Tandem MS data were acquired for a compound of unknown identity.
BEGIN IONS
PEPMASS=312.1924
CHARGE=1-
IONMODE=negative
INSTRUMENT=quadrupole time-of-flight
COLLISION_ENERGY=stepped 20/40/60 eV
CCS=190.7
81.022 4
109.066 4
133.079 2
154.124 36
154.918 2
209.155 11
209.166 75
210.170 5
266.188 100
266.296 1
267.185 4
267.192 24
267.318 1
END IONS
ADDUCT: [M+HCOO]-
PRECURSOR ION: C15H26N3O4-
FORMULA: C14H25N3O2
GROUPS: amide, urea
SMILES: CNC(=O)NC1CN(C(=O)C2(CC(C)C)CCC2)C1
